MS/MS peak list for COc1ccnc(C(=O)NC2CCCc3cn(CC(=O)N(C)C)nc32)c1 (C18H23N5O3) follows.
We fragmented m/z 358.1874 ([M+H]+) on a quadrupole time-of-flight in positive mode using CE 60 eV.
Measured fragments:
77.0387 8
79.0544 21
86.0604 11 C4H8NO+
104.0498 4 C7H6N+
106.0659 20 C7H8N+
108.0450 4 C6H6NO+
118.0531 7 C7H6N2+
119.0608 5 C7H7N2+
131.0613 11 C8H7N2+
133.0769 100 C8H9N2+
135.0920 8 C8H11N2+
206.1285 7 C11H16N3O+
CCS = 188.1
